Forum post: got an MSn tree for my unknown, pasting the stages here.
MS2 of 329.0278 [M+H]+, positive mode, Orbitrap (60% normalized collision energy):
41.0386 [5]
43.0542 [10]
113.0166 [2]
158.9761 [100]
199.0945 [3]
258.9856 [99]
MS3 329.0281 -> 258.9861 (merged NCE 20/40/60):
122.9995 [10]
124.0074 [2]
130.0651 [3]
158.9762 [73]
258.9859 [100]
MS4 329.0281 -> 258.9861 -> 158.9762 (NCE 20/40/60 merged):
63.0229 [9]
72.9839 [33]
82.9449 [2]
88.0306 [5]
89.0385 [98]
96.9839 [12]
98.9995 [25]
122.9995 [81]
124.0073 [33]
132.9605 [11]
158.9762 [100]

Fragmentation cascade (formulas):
C14H15Cl2N2OS+ -(C4H6O)-> C10H9Cl2N2S+ -(C3H4N2S)-> C7H5Cl2+
Question: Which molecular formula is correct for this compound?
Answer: C14H14Cl2N2OS
Question: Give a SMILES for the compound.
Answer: CC(C)C(=O)Nc1ncc(Cc2cccc(Cl)c2Cl)s1
